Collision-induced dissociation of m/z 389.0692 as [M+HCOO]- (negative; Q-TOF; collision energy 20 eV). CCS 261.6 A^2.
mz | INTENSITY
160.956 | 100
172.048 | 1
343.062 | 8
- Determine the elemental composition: C15H18Cl2N2O3
- Precursor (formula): C16H19Cl2N2O5-
- Which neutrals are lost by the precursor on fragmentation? CH2O2 (formic acid from the adduct) to 343.062
- What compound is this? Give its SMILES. O=C(CCOc1cc(Cl)ccc1Cl)NCC1CCCC(=O)N1
